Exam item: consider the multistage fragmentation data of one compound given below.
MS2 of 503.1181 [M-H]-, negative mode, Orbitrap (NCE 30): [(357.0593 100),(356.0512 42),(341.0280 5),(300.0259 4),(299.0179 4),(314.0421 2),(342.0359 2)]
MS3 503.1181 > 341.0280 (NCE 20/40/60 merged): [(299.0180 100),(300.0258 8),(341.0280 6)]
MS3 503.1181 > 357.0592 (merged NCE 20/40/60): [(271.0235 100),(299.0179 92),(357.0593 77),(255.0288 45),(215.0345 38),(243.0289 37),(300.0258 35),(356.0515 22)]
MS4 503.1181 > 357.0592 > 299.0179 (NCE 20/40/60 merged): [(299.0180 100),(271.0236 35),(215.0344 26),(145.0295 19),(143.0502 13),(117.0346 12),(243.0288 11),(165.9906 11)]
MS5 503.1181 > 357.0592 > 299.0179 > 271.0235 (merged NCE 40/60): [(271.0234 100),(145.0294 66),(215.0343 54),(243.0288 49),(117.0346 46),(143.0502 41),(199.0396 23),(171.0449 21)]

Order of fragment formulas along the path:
C24H23O12- -(C7H14O4)-> C17H9O8-
C24H23O12- -(C6H10O4)-> C18H13O8- -(C3H6O)-> C15H7O7- -(CO)-> C14H7O6-
FORMULA: C24H24O12
CLASS: Flavonoid glycosides
SMILES: c1(O)cc(OC)c(OC(C)=O)c2oc(-c3ccc(O)cc3)c(OC3OC(C)C(O)C(O)C3O)c(=O)c12
